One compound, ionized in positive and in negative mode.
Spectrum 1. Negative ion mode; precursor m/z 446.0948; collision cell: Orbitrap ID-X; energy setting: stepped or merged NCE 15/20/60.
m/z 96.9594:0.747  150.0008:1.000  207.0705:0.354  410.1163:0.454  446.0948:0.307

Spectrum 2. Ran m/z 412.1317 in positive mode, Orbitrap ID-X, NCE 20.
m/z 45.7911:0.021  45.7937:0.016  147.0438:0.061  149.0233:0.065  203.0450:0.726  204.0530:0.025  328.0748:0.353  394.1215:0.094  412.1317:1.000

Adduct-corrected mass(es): 411.1254 from 446.0948 as [M+Cl]-, 411.1244 from 412.1317 as [M+H]+.
1. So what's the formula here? C21H21N3O4S
2. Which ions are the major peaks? from the [M+Cl]- precursor, 410.1163 C21H20N3O4S-; 150.0008 C7H4NOS-; 96.9594 HO4S-
3. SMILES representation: c1cc(-c2nnc(CSc3ccc(NC(=O)CCCC)cc3)o2)cc2c1OCO2
4. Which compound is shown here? N-[4-({[5-(2H-1,3-BENZODIOXOL-5-YL)-1,3,4-OXADIAZOL-2-YL]METHYL}SULFANYL)PHENYL]PENTANAMIDE
